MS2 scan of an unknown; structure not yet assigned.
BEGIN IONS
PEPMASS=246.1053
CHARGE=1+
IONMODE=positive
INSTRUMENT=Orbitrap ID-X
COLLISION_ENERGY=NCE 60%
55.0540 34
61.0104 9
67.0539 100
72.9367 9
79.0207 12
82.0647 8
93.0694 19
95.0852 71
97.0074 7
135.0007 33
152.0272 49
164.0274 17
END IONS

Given [M+H-H2O]+, one obtains M = 246.1053 + 17.0033 = 263.1086 Da.
Candidate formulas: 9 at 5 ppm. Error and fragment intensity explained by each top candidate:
C11H19FNO3P -0.3 ppm, 90%
C12H19ClFNO2 -0.9 ppm, 90%
C13H17N3OS -2.5 ppm, 94%
C15H18ClNO +3.4 ppm, 65%
C14H18NO2P +4.1 ppm, 65%
Looks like C13H17N3OS is the answer: fragments fit, -2.5 ppm, RDBE 7.
Top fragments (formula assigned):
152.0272 C6H6N3S+, loss of C7H10
135.0007 C6H3N2S+, loss of C7H13N
95.0852 C7H11+, loss of C6H5N3S
67.0539 C5H7+, loss of C8H9N3S
55.0540 C4H7+, loss of C9H9N3S
Fragmentation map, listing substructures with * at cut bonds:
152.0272 *Nc1ncnc2sccc12
135.0007 *c1ncnc2sccc12
95.0852 *CC1(*)CCCCC1
67.0539 *CCCCC*
Note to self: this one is OC1(CNc2ncnc3sccc23)CCCCC1, C13H17N3OS.
